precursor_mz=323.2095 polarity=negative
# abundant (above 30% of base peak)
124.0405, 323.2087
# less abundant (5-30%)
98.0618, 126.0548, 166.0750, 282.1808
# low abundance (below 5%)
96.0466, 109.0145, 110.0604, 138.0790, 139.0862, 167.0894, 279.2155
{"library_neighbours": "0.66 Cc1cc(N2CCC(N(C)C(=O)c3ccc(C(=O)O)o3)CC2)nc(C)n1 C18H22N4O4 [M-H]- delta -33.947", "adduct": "[M-H]-", "neutral_mass": "324.2161", "formula": "C16H28N4O3", "fragments": "282.1808 C14H24N3O3-, 166.0750 C8H10N2O2-, 98.0618 C5H8NO-", "groups": "alcohol, tertiary amine, urea, pyrrolidine", "smiles": "Cc1noc(C(C)C)c1NC(=O)N1CCC(N(C)CCO)C1C", "instrument": "Bruker timsTOF Pro 2", "collision_energy": "20/40/60 eV combined", "ccs": "187.7"}
